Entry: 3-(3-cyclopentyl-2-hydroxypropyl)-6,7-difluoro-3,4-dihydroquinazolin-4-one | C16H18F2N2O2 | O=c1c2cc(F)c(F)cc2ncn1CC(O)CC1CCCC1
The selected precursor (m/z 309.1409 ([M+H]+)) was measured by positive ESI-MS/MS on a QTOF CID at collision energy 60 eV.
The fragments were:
above 30% of base peak: 128.0311 156.0258 166.0135 183.0368 [C8H5F2N2O+]
5-30%: 101.0200 113.0203 140.0312 165.0263 [C8H3F2N2+]
CCS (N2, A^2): 172.2
